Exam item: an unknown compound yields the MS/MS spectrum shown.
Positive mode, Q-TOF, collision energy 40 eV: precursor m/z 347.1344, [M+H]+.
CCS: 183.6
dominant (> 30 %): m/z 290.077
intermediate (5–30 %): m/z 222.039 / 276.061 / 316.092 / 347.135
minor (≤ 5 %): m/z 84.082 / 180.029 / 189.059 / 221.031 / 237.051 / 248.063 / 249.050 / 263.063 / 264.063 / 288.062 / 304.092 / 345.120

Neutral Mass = 346.1264
Precursor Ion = C17H20FN4OS+
Fragments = 316.092 C16H15FN3OS+, 290.077 C14H13FN3OS+, 276.061 C13H11FN3OS+, 249.050 C12H10FN2OS+, 84.082 C5H10N+
Neutral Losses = CH5N (methylamine) to 316.092
Formula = C17H19FN4OS
Rdbe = 10
Groups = lactam, tertiary amine, benzene ring, piperazine, thiazole, aryl fluoride
Smiles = CN1CCN(c2nc(-c3cc4c(cc3F)NC(=O)CC4)cs2)CC1
